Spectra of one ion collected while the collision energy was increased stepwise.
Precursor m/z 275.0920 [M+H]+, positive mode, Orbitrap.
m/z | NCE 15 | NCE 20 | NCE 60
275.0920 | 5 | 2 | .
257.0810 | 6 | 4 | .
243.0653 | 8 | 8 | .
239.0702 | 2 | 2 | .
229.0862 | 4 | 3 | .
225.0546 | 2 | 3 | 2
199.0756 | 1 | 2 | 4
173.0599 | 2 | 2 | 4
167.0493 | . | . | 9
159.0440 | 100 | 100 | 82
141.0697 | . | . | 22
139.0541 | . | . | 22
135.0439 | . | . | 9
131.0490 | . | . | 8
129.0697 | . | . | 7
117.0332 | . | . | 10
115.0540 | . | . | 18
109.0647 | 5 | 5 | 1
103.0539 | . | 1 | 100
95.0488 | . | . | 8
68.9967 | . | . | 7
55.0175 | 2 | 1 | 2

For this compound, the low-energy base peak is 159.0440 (C10H7O2+) and the high-energy base peak is 103.0539 (C8H7+).
1. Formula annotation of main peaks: 159.0440 C10H7O2+; 141.0697 C11H9+; 139.0541 C11H7+; 115.0540 C9H7+; 103.0539 C8H7+
2. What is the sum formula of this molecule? C15H14O5
3. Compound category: Phenylpropanoids and polyketides > Kavalactones
4. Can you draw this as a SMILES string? COC1=CC(=O)OC(C=Cc2ccc3c(c2)OCO3)C1
5. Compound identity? Methysticin
6. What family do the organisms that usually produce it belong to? Piperaceae
